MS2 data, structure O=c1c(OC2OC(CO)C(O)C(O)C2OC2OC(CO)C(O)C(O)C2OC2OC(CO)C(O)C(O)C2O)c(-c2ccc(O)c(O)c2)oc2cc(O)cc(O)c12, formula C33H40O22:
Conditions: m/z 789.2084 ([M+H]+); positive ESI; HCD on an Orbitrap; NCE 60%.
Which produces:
(61.0281 3)(C2H5O2+) (69.0331 5)(C4H5O+) (81.0330 2)(C5H5O+) (85.0280 15)(C4H5O2+) (97.0279 5)(C5H5O2+) (111.0074 3)(C5H3O3+) (121.0281 3) (137.0231 6)(C7H5O3+) (153.0179 8)(C7H5O4+) (165.0181 6)(C8H5O4+) (183.0291 3)(C8H7O5+) (201.0548 3) (229.0497 12) (247.0600 3) (257.0443 10)(C14H9O5+) (274.0474 3)(C14H10O6+) (285.0396 4)(C15H9O6+) (303.0502 100)(C15H11O7+)
